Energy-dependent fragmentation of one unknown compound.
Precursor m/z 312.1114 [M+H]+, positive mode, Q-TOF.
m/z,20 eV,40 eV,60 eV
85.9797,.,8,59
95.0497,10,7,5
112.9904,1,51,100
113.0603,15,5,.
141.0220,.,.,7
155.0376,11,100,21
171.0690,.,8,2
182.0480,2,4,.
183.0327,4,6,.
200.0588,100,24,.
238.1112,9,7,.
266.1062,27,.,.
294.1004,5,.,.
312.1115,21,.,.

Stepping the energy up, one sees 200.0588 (C8H11ClN3O+) lose its lead to 112.9904 (C4H2ClN2+).
Q: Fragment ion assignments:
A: 266.1062 C13H17ClN3O+; 200.0588 C8H11ClN3O+; 155.0376 C7H8ClN2+; 113.0603 C6H9O2+; 112.9904 C4H2ClN2+
Q: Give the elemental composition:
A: C14H18ClN3O3
Q: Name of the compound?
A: 2-{[5-chloro-2-(propan-2-yl)pyrimidin-4-yl]formamido}-2-cyclopropylpropanoic acid
Q: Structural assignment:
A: CC(C)c1ncc(Cl)c(C(=O)NC(C)(C(=O)O)C2CC2)n1
